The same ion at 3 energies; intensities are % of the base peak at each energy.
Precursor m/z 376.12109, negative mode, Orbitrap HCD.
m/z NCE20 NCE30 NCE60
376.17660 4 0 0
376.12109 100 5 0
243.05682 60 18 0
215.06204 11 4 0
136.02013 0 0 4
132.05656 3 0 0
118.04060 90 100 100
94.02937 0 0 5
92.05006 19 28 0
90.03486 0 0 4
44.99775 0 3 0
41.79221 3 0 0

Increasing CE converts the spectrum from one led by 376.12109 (C20H15FN5O2-) to one led by 118.04060 (C6H4N3-).
{"adduct": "[M-H]-", "formula": "C20H16FN5O2", "smiles": "c1ccc(Oc2ccc(CNC(=O)Cn3nnc4ccccc43)cc2F)cn1"}
